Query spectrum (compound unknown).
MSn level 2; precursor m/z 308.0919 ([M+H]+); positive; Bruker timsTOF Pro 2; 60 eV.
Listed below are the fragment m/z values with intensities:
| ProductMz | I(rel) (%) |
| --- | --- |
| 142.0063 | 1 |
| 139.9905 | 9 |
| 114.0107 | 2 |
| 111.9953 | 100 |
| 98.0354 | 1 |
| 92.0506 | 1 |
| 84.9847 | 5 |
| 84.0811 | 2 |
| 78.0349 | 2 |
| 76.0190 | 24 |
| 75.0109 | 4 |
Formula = C13H14ClN5O2
Smiles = O=C(c1cncc(Cl)c1)N1CCCCC1c1nc(=O)[nH][nH]1
